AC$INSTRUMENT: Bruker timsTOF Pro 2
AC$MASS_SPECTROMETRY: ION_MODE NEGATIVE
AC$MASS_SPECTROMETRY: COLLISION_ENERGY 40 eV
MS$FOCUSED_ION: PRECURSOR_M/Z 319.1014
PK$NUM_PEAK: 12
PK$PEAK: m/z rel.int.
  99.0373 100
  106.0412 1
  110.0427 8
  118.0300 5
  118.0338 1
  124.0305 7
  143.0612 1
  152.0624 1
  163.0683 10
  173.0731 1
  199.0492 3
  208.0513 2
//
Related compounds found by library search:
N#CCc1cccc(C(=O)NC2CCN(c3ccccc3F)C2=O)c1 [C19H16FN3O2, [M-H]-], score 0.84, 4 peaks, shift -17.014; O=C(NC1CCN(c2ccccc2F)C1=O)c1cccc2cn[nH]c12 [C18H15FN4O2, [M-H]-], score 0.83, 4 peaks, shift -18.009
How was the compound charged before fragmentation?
[M-H]-
Proposed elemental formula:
C15H14F2N4O2
Which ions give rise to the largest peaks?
124.0305 C5H3FN3-; 118.0300 C7H4NO-
Anyone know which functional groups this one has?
amide; lactam; benzene ring; pyrazole; aryl fluoride
Can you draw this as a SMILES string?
Cc1[nH]nc(C(=O)NC2CCN(c3ccccc3F)C2=O)c1F
